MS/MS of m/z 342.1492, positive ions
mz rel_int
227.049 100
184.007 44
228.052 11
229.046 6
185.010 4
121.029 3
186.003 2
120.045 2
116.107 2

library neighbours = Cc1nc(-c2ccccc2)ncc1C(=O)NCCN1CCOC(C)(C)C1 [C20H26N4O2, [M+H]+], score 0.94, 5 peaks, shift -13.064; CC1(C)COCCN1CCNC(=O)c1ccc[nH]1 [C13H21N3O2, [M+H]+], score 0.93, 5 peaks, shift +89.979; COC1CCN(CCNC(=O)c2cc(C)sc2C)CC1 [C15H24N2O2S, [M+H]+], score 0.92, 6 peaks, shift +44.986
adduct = [M+H]+
neutral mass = 341.1409
candidate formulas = C12H24FN3O5S (-0.4 ppm), C13H28NO5PS (-1.9 ppm), C15H23N3O4S (+2.9 ppm), C15H24ClN5S (-6.4 ppm), C15H26ClF2NOS (+8.1 ppm); 54 CHNOPSFCl formulas within 10 ppm
formula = C15H23N3O4S
groups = amide, tertiary amine, sulfonamide, benzene ring, morpholine
name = N-[2-(3,3-dimethylmorpholin-4-yl)ethyl]-4-sulfamoylbenzamide
smiles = CC1(C)COCCN1CCNC(=O)c1ccc(S(N)(=O)=O)cc1
instrument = Bruker timsTOF Pro 2
collision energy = 40 eV
ccs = 186.1
